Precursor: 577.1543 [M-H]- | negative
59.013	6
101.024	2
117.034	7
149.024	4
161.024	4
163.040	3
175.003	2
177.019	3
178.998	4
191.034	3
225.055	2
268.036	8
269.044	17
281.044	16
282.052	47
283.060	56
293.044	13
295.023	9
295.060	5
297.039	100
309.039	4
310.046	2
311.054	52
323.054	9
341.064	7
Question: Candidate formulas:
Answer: C19H28ClF5N8O3S (+0.3 ppm), C20H38Cl2FN6O2PS2 (+3.4 ppm), C27H30O14 (-3.4 ppm), C28H25F2N6O4P (-4.7 ppm); 395 CHNOPSFCl formulas within 5 ppm
Question: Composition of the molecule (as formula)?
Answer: C27H30O14
Question: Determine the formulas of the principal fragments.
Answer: 311.054 C17H11O6-; 297.039 C16H9O6-; 283.060 C16H11O5-
Question: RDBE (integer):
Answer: 13
Question: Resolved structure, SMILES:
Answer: CC1OC(Oc2cc(O)c3c(=O)cc(-c4ccc(O)cc4)oc3c2C2OC(CO)C(O)C(O)C2O)C(O)C(O)C1O
Question: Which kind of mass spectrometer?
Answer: Orbitrap ID-X
Question: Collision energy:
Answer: NCE 60
